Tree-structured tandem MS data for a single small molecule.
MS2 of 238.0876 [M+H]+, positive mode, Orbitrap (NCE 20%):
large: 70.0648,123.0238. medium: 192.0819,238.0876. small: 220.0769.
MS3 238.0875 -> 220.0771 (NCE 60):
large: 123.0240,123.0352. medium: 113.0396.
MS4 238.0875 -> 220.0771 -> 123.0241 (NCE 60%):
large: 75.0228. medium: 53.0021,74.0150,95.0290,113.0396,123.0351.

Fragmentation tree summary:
C12H13FNO3+ -(H2O)-> C12H11FNO2+ -(C5H7NO)-> C7H4FO+
formula	C12H12FNO3
smiles	O=C(O)C1CCCN1C(=O)c1ccc(F)cc1
name	1-(4-fluorobenzoyl)pyrrolidine-2-carboxylic acid
